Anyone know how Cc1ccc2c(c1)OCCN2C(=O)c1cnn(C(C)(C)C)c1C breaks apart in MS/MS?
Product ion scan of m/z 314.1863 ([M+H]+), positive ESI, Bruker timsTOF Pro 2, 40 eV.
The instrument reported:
mass: 109.0400, 150.0919, 148.0765, 258.1243, 120.0814, 241.0985, 135.0686, 185.0720, 176.0719
Abund: 100, 55, 51, 22, 18, 16, 10, 2, 2
ann: C5H5N2O+, C9H12NO+, C9H10NO+, C14H16N3O2+, C8H10N+, C14H13N2O2+, C8H9NO+, -, C10H10NO2+
CCS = 176.6
